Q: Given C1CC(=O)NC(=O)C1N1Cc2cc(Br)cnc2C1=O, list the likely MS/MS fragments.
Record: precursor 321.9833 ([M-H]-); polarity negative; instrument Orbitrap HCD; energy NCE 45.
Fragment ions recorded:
<pre>
41.998[0.075] = CNO-
70.029[0.151] = C3H4NO-
78.919[1.000] = Br-
112.040[0.335] = C5H6NO2-
209.944[0.066] = C7H3BrN2O-
222.952[0.080] = C8H4BrN2O-
276.962[0.613] = C11H6BrN2O2-
278.977[0.136] = C11H8BrN2O2-
304.957[0.088] = C12H6BrN2O3-
321.985[0.074]
</pre>
